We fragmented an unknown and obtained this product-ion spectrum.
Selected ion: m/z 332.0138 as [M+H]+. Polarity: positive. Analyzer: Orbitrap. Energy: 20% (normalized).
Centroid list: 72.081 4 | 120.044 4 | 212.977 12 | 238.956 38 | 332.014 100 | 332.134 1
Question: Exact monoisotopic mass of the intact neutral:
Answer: 331.0070
Question: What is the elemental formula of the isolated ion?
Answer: C16H11ClNO3S+
Question: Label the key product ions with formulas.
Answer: 238.956 C10H4ClO3S+; 212.977 C9H6ClO2S+; 120.044 C7H6NO+
Question: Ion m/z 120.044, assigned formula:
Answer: C7H6NO+
Question: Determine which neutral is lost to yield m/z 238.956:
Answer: C6H7N
Question: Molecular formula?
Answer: C16H10ClNO3S
Question: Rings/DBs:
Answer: 12
Question: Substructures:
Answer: amide, benzene ring, thiophene, aryl chloride
Question: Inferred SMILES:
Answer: O=C(Nc1ccccc1)c1sc2cc3c(cc2c1Cl)OCO3
Question: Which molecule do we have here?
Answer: 7-chloro-N-phenylthieno[2,3-f][1,3]benzodioxole-6-carboxamide
